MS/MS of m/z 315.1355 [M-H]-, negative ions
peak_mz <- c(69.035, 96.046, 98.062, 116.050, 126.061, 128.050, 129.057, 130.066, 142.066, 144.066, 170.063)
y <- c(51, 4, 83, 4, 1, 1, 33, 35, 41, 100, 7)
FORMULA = C17H20N2O4
FRAGMENTS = 170.063 C11H8NO-; 144.066 C6H10NO3-; 142.066 C10H8N-; 130.066 C9H8N-; 129.057 C6H9O3-; 98.062 C5H8NO-; 96.046 C5H6NO-; 69.035 C4H5O-
GROUPS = carboxylic acid; amide; alcohol; benzene ring; indole; piperidine
SMILES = Cc1cc2ccccc2n1CC(=O)N1CCC(O)(C(=O)O)CC1
NAME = 4-hydroxy-1-[2-(2-methyl-1H-indol-1-yl)acetyl]piperidine-4-carboxylic acid
INSTRUMENT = Bruker timsTOF Pro 2
COLLISION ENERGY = 60 eV
CCS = 181.4
